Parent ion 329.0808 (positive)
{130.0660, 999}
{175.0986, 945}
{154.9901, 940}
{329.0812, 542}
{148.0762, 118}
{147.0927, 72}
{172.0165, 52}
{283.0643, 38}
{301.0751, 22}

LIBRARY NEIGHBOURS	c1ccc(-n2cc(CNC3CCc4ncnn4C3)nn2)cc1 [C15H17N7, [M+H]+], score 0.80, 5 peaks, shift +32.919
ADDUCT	[M+H]+
FORMULA	C16H13ClN4O2
RDBE	12
GROUPS	amide, phenol, benzene ring, aryl chloride
SMILES	c1cc(C(=O)NCc2cn(-c3ccccc3)nn2)cc(Cl)c1O
INSTRUMENT	Bruker timsTOF Pro 2
COLLISION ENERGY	20 eV
CCS	178.4
